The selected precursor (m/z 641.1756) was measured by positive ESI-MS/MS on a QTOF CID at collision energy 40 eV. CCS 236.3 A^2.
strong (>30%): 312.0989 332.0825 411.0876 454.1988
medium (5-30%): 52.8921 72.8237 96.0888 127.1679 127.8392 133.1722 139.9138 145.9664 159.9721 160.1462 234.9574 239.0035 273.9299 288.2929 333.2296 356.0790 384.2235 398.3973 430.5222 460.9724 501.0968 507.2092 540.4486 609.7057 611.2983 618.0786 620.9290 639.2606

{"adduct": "[2M+Na]+", "neutral_mass": "309.0936", "formula": "C17H15N3OS", "precursor_ion": "C34H30N6NaO2S2+", "fragments": "332.0825 C17H15N3NaOS+; 145.9664 C5HNNaOS+", "groups": "nitrile; thioether; benzene ring", "name": "4-{[5-(naphthalen-2-yl)-1,3,4-oxadiazol-2-yl]sulfanyl}pentanenitrile", "smiles": "CC(CCC#N)Sc1nnc(-c2ccc3ccccc3c2)o1"}
